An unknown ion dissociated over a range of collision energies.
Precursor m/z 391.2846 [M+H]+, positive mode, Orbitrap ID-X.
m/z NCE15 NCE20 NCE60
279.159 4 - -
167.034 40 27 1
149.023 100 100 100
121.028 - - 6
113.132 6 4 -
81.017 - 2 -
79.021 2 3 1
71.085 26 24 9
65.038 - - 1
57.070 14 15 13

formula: C24H38O4
name: Dioctyl phthalate
smiles: CCCCCCCCOC(=O)c1ccccc1C(=O)OCCCCCCCC
